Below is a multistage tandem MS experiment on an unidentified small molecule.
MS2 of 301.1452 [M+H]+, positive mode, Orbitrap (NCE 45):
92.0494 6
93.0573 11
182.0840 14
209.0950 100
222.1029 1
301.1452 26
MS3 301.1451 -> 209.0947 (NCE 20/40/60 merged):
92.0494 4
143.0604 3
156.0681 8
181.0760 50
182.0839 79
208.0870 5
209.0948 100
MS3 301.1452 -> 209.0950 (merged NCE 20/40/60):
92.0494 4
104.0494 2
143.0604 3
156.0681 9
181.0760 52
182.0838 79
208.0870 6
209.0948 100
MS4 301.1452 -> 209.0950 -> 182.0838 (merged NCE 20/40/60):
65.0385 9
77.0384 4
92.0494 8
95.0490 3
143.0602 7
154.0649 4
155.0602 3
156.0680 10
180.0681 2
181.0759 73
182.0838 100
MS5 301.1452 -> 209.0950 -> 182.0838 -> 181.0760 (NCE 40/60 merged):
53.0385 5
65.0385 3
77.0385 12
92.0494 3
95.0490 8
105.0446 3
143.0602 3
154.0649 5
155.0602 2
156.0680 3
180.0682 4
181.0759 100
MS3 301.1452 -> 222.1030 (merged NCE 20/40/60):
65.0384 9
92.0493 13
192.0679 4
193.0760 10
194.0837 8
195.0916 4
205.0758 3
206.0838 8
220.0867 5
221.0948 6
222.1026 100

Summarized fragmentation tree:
C19H17N4+ -(C6H6N)-> C13H11N3+ -(CHN)-> C12H10N2+ -(H)-> C12H9N2+
C19H17N4+ -(C5H5N)-> C14H12N3+
{"formula": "C19H16N4", "smiles": "c1cncc(CNc2cccc(-c3nc4ccccc4[nH]3)c2)c1", "name": "3-(1H-benzimidazol-2-yl)-N-(3-pyridinylmethyl)aniline"}
